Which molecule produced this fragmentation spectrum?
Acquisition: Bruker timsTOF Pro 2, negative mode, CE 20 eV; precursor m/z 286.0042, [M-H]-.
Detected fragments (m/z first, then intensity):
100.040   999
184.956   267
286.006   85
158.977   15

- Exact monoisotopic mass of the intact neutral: 287.0116
- Precursor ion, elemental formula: C12H10Cl2NO3-
- Exercise: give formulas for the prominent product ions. 184.956 C8H3Cl2O-; 100.040 C4H6NO2-
- Fragment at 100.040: C4H6NO2-
- What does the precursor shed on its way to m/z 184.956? C4H7NO2
- Which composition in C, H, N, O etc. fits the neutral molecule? C12H11Cl2NO3
- What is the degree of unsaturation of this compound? 7
- What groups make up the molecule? carboxylic acid; amide; benzene ring; aryl chloride
- Compound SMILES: O=C(Cc1cc(Cl)ccc1Cl)NC1(C(=O)O)CC1
